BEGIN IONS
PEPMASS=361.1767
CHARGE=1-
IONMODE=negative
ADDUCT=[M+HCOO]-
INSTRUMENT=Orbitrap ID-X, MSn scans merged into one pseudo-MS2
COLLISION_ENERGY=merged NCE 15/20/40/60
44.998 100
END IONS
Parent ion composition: C19H25N2O5-. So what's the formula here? C18H24N2O3. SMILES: CNC(=O)c1cccc(C(=O)N2CCC(C3CCOCC3)C2)c1.
